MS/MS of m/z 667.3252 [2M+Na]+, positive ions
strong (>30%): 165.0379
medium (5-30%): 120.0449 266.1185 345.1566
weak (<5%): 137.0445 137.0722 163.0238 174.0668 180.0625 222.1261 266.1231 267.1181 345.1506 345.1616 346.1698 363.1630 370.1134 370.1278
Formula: C20H22N2O2
Precursor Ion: C40H44N4NaO4+
Smiles: Cc1ccc(CCC(=O)Nc2ccc(C(=O)NC3CC3)cc2)cc1
Name: N-cyclopropyl-4-[3-(4-methylphenyl)propanamido]benzamide
Instrument: Bruker timsTOF Pro 2
Collision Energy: 60 eV
Ccs: 257.4
